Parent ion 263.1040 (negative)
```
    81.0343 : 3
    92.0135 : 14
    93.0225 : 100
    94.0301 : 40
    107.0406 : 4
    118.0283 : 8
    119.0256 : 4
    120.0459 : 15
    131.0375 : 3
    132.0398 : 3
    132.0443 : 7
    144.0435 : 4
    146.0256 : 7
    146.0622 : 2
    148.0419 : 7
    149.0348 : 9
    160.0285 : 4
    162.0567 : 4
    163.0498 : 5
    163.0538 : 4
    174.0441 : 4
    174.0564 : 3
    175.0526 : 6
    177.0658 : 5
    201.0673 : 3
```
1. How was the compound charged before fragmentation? [M-H]-
2. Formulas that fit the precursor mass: C13H16N2O4 (+1.0 ppm), C8H17ClN6O2 (+4.3 ppm), C16H15F3 (-5.0 ppm), C11H21FN2S2 (-6.6 ppm), C12H19F2O2P (+8.3 ppm); 17 CHNOPSFCl formulas within 10 ppm
3. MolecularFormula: C13H16N2O4
4. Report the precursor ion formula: C13H15N2O4-
5. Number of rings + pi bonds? 7
6. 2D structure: c1(C(=O)N2CCC(C(=O)O)CC2C)cncc(O)c1
7. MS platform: Bruker timsTOF Pro 2
8. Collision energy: 60 eV
9. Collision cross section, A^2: 163.6
